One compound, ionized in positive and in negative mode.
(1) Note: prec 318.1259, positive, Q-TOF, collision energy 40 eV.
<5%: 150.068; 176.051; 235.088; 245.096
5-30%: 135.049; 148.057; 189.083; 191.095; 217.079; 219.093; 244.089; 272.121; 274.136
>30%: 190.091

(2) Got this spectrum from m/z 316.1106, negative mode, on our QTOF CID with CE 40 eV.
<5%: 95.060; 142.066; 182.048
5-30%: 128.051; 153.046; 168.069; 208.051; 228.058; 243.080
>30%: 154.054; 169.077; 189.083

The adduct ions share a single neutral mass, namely 317.1186 from 318.1259 as [M+H]+; 317.1179 from 316.1106 as [M-H]-.
Formula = C16H16FN3O3
Fragments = from the [M+H]+ precursor, 274.136 C15H17FN3O+; 272.121 C15H15FN3O+; 244.089 C13H11FN3O+; 217.079 C12H10FN2O+; 190.091 C11H11FN2+
Smiles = Cc1cc(C)n(-c2ccc(C(=O)NC3(C(=O)O)CC3)cc2F)n1
